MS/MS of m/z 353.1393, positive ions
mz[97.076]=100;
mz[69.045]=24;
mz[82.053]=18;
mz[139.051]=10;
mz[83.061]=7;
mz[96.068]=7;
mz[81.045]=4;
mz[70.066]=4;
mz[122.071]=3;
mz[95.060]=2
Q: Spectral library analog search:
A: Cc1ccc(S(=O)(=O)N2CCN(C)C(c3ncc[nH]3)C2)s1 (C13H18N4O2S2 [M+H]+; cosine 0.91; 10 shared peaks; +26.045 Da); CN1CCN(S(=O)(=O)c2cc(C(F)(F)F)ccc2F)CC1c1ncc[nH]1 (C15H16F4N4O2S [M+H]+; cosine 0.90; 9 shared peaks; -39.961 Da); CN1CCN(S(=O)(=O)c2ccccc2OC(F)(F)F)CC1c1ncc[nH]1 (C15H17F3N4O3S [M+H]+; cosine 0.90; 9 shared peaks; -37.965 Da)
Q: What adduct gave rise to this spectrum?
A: [M+H]+
Q: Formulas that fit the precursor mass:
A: C14H20N6O3S (+0.7 ppm), C19H25FOS2 (-3.0 ppm), C10H21F4N4O3P (+9.3 ppm), C14H25O8P (+9.4 ppm); 83 CHNOPSFCl formulas within 10 ppm
Q: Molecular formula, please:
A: C14H20N6O3S
Q: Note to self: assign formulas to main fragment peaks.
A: 122.071 C6H8N3+, 97.076 C5H9N2+, 96.068 C5H8N2+, 83.061 C4H7N2+, 82.053 C4H6N2+, 81.045 C4H5N2+, 70.066 C4H8N+, 69.045 C3H5N2+
Q: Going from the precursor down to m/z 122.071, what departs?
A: C8H13N3O3S
Q: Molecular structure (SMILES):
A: N1(S(=O)(=O)c2cc(C(N)=O)n(C)c2)CCN(C)C(c2ncc[nH]2)C1
Q: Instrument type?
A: Bruker timsTOF Pro 2
Q: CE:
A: 60 eV
Q: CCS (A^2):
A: 182.4
